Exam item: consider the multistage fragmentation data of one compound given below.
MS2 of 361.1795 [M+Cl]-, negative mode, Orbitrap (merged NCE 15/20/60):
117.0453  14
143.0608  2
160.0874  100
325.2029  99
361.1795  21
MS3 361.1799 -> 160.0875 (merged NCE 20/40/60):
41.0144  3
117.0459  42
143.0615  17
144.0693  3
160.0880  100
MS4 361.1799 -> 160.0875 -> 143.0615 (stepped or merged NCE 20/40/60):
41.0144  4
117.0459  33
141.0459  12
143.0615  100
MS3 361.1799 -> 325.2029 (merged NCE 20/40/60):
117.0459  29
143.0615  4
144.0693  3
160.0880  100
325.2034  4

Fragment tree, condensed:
C19H26ClN4O- -(C10H16ClNO)-> C9H10N3- -(H3N)-> C9H7N2-
C19H26ClN4O- -(ClH)-> C19H25N4O-
1. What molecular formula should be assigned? C19H26N4O
2. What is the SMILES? CC(NC(=O)NC1CCC2CCCC2C1)c1nc2ccccc2[nH]1
